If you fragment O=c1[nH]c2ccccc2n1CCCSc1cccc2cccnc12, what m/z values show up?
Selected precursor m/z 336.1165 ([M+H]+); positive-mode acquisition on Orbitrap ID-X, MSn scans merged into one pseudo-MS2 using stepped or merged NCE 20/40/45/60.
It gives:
[65.038, 370]|[92.049, 370]|[119.060, 999]|[147.055, 703]|[175.087, 979]|[180.081, 265]|[208.112, 175]|[336.118, 297]
